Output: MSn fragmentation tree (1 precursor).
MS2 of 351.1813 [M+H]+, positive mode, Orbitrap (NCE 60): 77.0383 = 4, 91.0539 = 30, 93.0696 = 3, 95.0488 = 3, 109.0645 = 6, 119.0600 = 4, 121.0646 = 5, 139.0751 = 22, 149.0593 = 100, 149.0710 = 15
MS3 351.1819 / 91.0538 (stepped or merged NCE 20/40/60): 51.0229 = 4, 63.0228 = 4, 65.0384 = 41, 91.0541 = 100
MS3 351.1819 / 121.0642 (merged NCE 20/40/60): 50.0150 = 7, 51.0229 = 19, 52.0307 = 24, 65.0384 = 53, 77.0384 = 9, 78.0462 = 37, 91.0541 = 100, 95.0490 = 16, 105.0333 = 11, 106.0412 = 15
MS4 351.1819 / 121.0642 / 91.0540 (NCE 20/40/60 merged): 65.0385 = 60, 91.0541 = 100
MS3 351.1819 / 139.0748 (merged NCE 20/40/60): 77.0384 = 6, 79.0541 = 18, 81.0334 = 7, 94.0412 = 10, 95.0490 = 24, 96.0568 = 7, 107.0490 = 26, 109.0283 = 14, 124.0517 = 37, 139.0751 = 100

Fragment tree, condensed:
C20H23N4O2+, minus C13H16N4O2 gives C7H7+
C20H23N4O2+, minus C12H14N4O gives C8H9O+, minus CH2O gives C7H7+
1. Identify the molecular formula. C20H22N4O2
2. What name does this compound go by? 1-(3-METHOXY-4-METHYLBENZOYL)-3-{3-METHYL-3H-IMIDAZO[4,5-B]PYRIDIN-2-YL}PYRROLIDINE
3. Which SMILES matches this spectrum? COc1cc(C(=O)N2CCC(c3nc4cccnc4n3C)C2)ccc1C
